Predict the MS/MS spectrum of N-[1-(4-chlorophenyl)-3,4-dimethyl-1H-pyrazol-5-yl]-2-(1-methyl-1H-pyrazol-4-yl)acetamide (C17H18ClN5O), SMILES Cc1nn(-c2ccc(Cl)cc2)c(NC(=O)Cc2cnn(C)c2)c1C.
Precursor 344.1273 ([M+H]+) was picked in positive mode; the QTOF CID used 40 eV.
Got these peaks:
(95.061, 42%) C5H7N2+, (145.077, 9%), (146.084, 30%), (154.042, 9%), (164.026, 12%), (167.037, 9%)
(168.032, 5%), (205.053, 7%) C11H10ClN2+, (222.080, 100%) C11H13ClN3+, (248.060, 5%) C12H11ClN3O+
